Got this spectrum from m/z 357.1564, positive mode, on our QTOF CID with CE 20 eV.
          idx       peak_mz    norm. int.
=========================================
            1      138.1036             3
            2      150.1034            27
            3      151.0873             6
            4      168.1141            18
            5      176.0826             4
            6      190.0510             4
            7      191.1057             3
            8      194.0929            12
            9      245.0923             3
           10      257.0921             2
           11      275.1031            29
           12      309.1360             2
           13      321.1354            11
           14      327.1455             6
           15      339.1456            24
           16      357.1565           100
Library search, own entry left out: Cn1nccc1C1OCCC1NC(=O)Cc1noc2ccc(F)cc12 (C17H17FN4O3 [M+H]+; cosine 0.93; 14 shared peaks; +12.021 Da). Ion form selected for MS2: [M+H]+. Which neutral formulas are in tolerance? C18H20N4O4 (+1.9 ppm), C14H27F2N2O2PS (-2.2 ppm), C15H27ClF2N2OS (-2.7 ppm); 69 CHNOPSFCl formulas within 10 ppm. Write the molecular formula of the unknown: C18H20N4O4. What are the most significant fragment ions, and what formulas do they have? 339.1456 C18H19N4O3+, 327.1455 C17H19N4O3+, 321.1354 C18H17N4O2+, 275.1031 C14H15N2O4+, 194.0929 C9H12N3O2+, 168.1141 C8H14N3O+, 151.0873 C8H11N2O+, 150.1034 C8H12N3+. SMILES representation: COc1ccc2onc(CC(=O)NC3CCOC3c3ccnn3C)c2c1.
